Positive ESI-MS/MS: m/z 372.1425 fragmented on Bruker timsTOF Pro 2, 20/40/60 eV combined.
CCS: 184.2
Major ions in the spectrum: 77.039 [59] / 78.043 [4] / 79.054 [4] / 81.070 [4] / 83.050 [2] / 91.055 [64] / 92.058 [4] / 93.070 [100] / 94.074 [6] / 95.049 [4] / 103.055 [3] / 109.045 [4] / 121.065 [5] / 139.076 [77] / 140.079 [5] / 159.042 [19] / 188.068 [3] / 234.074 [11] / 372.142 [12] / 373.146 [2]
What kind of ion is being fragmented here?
[M+H]+
Based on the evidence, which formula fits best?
C18H20F3NO4
Substance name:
2-(1-{6-oxaspiro[2.5]octan-1-yl}-N-{[4-(trifluoromethyl)phenyl]methyl}formamido)acetic acid
Molecular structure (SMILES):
O=C(O)CN(Cc1ccc(C(F)(F)F)cc1)C(=O)C1CC12CCOCC2
